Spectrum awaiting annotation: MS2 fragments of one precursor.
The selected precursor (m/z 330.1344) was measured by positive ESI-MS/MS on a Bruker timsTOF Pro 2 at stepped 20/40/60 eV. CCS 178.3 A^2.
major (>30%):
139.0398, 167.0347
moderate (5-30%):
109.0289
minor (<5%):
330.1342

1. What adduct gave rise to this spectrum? [M+H]+
2. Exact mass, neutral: 329.1263
3. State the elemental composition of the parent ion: C18H20NO5+
4. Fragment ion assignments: 167.0347 C8H7O4+; 139.0398 C7H7O3+; 109.0289 C6H5O2+
5. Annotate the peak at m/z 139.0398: C7H7O3+
6. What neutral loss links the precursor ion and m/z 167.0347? C10H13NO
7. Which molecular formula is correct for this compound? C18H19NO5
8. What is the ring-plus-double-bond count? 10
9. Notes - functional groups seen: amide; methoxy; benzene ring
10. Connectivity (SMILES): COC1(c2ccccc2)CN(C(=O)COc2c(C)occc2=O)C1
